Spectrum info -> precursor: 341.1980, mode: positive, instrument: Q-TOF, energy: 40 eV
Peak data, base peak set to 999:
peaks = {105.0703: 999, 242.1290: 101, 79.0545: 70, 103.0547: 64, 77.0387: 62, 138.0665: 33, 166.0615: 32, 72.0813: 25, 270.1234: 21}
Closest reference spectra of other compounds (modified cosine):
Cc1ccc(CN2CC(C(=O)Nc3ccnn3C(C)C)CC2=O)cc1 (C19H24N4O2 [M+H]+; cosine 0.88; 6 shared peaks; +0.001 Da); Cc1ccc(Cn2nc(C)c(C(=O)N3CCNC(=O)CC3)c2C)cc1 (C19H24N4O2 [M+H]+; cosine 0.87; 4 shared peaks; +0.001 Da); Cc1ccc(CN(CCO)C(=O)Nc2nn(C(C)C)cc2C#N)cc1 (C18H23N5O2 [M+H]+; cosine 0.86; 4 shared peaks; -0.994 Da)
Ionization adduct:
[M+H]+
What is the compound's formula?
C19H24N4O2
Main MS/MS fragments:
242.1290 C14H16N3O+; 105.0703 C8H9+; 103.0547 C8H7+; 79.0545 C6H7+; 77.0387 C6H5+
Proposed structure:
CC(C)N1CC(C(=O)Nc2ccnn2CCc2ccccc2)CC1=O
